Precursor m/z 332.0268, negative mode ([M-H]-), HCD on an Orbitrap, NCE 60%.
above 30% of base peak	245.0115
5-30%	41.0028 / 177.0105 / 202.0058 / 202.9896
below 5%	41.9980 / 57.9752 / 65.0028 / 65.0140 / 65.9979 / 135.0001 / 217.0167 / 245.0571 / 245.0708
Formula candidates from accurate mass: C15H12ClN3O2S (+0.6 ppm), C14H14Cl2FNO3 (+1.8 ppm), C18H5F2N3O2 (-2.7 ppm), C16H4F5N3 (+4.6 ppm), C20H9ClFNO (-4.8 ppm); 46 CHNOPSFCl formulas within 5 ppm
State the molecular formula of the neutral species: C15H12ClN3O2S
Major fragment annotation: 202.9896 C11H4ClO2-, 202.0058 C11H5ClNO-, 177.0105 C10H6ClO-
Best-matching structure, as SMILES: CCc1nnc(NC(=O)c2ccc(-c3ccccc3Cl)o2)s1
Title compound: 5-(2-chlorophenyl)-N-(5-ethyl-1,3,4-thiadiazol-2-yl)furan-2-carboxamide
